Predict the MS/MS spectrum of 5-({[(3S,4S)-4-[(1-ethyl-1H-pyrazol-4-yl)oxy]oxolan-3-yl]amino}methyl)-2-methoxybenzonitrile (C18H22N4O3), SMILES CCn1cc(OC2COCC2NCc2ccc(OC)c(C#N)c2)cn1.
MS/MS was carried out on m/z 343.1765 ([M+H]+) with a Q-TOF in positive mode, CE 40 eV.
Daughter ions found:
strong (>30%): 146.060 [C9H8NO+]
medium (5-30%): 91.055 [C7H7+] 119.050 [C8H7O+]
Ion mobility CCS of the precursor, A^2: 182.6
